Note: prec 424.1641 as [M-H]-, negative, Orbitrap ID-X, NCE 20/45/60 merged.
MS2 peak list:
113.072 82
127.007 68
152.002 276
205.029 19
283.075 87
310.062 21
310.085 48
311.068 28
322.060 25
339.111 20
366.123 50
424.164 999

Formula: C21H24ClN7O
Smiles: c1(Cl)cc(Nc2nccc(-c3cnc(NCC(C)(C)O)nc3CC3CC3)n2)ccn1
Name: Vps34-IN-1
